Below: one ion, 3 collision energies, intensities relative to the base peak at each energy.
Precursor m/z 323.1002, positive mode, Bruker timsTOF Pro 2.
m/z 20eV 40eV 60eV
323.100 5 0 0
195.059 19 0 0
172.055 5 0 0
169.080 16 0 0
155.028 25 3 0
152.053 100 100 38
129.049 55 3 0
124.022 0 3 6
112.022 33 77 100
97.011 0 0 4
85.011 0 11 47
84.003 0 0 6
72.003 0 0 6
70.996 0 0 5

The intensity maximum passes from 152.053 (C8H10NS+) at low energy to 112.022 (C5H6NS+) at high energy.
Adduct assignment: [M+H]+. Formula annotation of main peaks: 195.059 C9H11N2OS+, 169.080 C8H13N2S+, 155.028 C6H7N2OS+, 152.053 C8H10NS+, 129.049 C5H9N2S+, 112.022 C5H6NS+. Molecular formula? C14H18N4OS2. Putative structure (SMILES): Cc1cnc(CNC(=O)NC(C)c2csc(C3CC3)n2)s1.
